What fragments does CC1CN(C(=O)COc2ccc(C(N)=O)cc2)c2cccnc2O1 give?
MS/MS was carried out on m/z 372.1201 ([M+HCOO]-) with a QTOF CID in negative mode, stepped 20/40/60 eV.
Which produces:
108.0323[16]
120.0456[4]
147.0559[5]
148.0645[12]
149.0729[100]
298.1096[12]
326.1179[26]
